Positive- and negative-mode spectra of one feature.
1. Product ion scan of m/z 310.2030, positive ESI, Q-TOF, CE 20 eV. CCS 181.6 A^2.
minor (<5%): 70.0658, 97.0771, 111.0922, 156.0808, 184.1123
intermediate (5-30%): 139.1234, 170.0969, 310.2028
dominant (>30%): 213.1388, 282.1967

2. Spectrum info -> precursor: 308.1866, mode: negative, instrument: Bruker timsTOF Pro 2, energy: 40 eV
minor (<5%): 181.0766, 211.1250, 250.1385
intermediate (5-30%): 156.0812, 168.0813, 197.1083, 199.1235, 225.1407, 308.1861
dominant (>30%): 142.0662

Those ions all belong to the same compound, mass 309.1957 from 310.2030 as [M+H]+, 309.1939 from 308.1866 as [M-H]-.
Molecular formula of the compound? C18H23N5. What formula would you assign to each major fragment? from the [M-H]- precursor, 199.1235 C13H15N2-; 197.1083 C13H13N2-; 168.0813 C12H10N-; 156.0812 C11H10N-; 142.0662 C10H8N-. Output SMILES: CCn1nncc1CN1CCC(c2c[nH]c3ccccc23)CC1.
